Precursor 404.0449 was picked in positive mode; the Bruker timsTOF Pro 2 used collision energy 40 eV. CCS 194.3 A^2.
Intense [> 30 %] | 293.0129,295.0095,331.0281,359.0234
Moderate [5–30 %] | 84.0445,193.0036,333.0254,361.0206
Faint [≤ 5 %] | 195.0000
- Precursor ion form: [M+H]+
- What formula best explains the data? C16H13ClF3N3O2S
- Product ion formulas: 359.0234 C15H11ClF3N2OS+, 331.0281 C14H11ClF3N2S+, 293.0129 C11H9ClF3N2S+, 84.0445 C4H6NO+
- What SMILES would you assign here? O=C1CCC(C(=O)Nc2ncc(Cc3cc(C(F)(F)F)ccc3Cl)s2)N1
